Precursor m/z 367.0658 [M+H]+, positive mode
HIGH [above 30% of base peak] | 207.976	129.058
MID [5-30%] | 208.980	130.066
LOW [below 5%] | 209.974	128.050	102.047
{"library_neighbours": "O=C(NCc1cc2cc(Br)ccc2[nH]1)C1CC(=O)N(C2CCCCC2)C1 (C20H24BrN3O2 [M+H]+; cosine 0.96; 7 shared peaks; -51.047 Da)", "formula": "C16H19BrN2O3", "fragments": "207.976 C9H7BrN+; 130.066 C9H8N+; 129.058 C9H7N+; 128.050 C9H6N+", "smiles": "OCC1(NC(=O)Cc2c[nH]c3cc(Br)ccc23)CCOCC1", "instrument": "Bruker timsTOF Pro 2", "collision_energy": "60 eV", "ccs": "175.4"}
